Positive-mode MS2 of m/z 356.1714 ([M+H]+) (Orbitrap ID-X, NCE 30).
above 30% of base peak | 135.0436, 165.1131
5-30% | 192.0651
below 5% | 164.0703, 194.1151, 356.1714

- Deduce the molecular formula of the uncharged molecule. C18H21N5O3
- Assign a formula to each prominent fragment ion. 192.0651 C10H10NO3+, 165.1131 C8H13N4+, 135.0436 C8H7O2+
- List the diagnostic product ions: 135.0436 = methylenedioxybenzyl or methoxybenzoyl
- What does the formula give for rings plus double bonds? 11
- Top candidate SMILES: COc1ccccc1C(=O)NCC(=O)N1CCn2c(nnc2C2CC2)C1
